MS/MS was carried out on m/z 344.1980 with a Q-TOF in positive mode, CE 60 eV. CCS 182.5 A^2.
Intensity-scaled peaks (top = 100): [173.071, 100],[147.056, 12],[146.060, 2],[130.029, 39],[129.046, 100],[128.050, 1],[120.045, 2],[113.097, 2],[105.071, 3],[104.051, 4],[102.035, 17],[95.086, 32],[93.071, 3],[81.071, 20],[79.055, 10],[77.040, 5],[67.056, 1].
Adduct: [M+H]+
Formula: C19H25N3O3
Groups: ester; methoxy; secondary amine; benzene ring; pyrimidine
Smiles: C(CNC1(CC(=O)OC)CCCCC1)n1cnc2ccccc2c1=O
Name: methyl 2-(1-{[2-(4-oxo-3,4-dihydroquinazolin-3-yl)ethyl]amino}cyclohexyl)acetate
